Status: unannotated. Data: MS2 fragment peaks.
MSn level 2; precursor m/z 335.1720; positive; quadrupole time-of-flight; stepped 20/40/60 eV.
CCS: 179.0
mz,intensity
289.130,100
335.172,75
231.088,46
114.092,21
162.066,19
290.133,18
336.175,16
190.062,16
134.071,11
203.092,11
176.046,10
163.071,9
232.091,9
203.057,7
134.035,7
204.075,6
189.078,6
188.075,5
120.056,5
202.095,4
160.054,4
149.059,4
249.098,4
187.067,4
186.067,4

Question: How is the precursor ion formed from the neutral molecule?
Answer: [M+H]+
Question: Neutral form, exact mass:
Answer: 334.1641
Question: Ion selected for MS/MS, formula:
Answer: C16H23N4O4+
Question: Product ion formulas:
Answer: 120.056 C6H6N3+, 114.092 C6H12NO+
Question: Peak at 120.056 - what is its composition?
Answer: C6H6N3+
Question: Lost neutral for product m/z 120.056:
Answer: C10H17NO4
Question: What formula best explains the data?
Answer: C16H22N4O4
Question: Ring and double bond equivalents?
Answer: 8
Question: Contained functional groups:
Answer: ester; tertiary amine; morpholine; pyrazole; pyrimidine
Question: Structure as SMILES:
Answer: O1CCN(Cc2cc(=O)n3nc(C)c(C(=O)OCC)c3[nH]2)C(C)C1
